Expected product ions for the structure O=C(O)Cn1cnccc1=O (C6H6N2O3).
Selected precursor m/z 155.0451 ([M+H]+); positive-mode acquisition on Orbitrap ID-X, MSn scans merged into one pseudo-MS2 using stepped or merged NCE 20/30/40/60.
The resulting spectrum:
- >30%: 70.0284; 155.0450 [C6H7N2O3+]
- 5-30%: 42.0337; 43.0177 [C2H3O+]; 97.0395 [C4H5N2O+]
- <5%: 58.0285
